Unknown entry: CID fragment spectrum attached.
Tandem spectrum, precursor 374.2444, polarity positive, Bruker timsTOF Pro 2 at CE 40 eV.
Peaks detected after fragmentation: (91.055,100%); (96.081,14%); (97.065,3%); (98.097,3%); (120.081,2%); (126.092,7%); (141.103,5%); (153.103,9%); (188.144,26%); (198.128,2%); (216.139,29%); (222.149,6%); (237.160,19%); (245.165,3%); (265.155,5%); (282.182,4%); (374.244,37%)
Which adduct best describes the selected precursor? [M+H]+. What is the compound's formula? C21H31N3O3. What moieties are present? amide, tertiary amine, benzene ring, piperidine. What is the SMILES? c1ccccc1CN1CCC(C)(C(=O)NCC2(C(N)=O)CCOCC2)CC1.
